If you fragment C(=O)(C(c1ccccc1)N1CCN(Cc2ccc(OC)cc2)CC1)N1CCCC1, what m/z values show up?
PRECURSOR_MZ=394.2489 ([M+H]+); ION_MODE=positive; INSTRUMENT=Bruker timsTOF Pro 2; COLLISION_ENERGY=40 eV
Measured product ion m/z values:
77.038:2[C6H5+] 84.068:5[C4H8N2+] 121.065:100[C8H9O+] 160.113:4[C11H14N+] 173.108:3[C11H13N2+] 295.181:7[C19H23N2O+]
CCS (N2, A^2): 200.0
